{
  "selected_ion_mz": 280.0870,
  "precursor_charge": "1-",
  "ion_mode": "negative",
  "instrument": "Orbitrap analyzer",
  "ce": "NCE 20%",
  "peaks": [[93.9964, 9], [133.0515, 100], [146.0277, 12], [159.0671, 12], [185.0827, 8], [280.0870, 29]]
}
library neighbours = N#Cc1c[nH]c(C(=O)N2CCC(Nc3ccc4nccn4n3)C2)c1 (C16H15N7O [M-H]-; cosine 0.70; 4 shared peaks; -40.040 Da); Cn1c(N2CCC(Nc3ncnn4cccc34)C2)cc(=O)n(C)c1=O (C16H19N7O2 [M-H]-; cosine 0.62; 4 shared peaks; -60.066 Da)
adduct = [M-H]-
formula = C11H15N5O2S
precursor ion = C11H14N5O2S-
fragments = 185.0827 C10H9N4-; 159.0671 C8H7N4-; 146.0277 C5H8NO2S-; 133.0515 C6H5N4-; 93.9964 CH4NO2S-
smiles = CS(=O)(=O)NC1CC(Nc2ncnc3[nH]ccc23)C1
